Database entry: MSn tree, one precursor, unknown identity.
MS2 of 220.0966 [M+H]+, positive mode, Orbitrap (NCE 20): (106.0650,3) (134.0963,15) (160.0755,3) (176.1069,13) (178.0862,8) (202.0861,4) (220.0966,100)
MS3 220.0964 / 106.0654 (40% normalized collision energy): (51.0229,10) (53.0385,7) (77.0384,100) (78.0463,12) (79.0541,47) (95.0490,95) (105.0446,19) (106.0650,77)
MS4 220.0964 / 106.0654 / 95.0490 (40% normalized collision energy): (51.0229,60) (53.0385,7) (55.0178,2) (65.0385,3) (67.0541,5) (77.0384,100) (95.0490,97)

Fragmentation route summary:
C12H14NO3+, minus C5H6O3 gives C7H8N+
{"formula": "C12H13NO3", "smiles": "CC(=O)N1CCCc2cc(C(=O)O)ccc21"}
